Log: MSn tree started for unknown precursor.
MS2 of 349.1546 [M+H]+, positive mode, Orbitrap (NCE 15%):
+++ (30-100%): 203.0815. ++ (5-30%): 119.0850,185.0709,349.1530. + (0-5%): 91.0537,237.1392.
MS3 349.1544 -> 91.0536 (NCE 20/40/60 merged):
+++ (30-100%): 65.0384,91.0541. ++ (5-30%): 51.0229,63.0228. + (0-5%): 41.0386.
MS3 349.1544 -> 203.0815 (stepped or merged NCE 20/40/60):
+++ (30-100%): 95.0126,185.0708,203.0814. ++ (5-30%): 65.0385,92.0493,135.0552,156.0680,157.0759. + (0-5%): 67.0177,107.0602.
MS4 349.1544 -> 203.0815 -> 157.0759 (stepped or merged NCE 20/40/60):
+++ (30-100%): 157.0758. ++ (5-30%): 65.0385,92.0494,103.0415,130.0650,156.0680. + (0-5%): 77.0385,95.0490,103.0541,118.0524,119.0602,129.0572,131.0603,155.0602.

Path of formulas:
C21H21N2O3+ -(C14H14N2O3)-> C7H7+
C21H21N2O3+ -(C10H10O)-> C11H11N2O2+ -(CH2O2)-> C10H9N2+
- What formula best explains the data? C21H20N2O3
- Name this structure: N-{2-[(2-phenylbutanoyl)amino]phenyl}-2-furamide
- Structure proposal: CCC(C(=O)Nc1ccccc1NC(=O)c1ccco1)c1ccccc1
